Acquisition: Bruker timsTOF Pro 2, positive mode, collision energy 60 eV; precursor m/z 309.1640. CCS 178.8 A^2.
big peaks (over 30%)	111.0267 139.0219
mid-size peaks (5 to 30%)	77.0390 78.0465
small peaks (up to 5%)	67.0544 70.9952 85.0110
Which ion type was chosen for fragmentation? [M+H]+. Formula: C16H24N2O2S. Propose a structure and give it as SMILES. Cc1cc(C(=O)N2CCN(C3CCCC3O)CC2)c(C)s1. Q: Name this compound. 2-[4-(2,5-dimethylthiophene-3-carbonyl)piperazin-1-yl]cyclopentan-1-ol.
